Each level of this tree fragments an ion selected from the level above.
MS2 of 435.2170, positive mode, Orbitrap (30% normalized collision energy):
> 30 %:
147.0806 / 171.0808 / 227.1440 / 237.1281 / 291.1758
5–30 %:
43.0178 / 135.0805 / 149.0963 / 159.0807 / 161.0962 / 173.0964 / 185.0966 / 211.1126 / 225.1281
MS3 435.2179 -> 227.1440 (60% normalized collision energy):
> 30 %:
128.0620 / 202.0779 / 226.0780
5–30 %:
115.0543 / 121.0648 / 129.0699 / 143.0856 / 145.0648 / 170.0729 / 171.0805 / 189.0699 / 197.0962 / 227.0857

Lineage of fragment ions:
C24H32FO6+ -(C11H12O4)-> C13H20FO2+
ADDUCT: [M+H]+
FORMULA: C24H31FO6
NAME: Dexamethasone acetate
SMILES: CC(=O)OCC(=O)C1(O)C(C)CC2C3CCC4=CC(=O)C=CC4(C)C3(F)C(O)CC21C
